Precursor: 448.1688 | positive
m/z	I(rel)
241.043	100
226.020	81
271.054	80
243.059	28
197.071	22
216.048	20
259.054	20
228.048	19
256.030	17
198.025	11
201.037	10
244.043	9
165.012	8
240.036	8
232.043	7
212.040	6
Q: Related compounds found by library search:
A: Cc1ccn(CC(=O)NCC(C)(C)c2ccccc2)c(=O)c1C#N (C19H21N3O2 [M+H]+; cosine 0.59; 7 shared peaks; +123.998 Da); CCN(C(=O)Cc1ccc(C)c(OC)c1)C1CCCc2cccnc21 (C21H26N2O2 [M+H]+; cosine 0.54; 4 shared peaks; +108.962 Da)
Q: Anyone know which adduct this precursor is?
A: [M+H]+
Q: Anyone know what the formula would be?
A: C25H25N3O3S
Q: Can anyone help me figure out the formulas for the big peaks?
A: 259.054 C13H11N2O2S+; 256.030 C13H8N2O2S+; 243.059 C13H11N2OS+; 241.043 C13H9N2OS+; 226.020 C12H6N2OS+
Q: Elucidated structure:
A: CCc1cccc(CC)c1NC(=O)Cn1cnc2scc(-c3ccc(OC)cc3)c2c1=O
Q: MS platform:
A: Orbitrap ID-X
Q: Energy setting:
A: NCE 60%
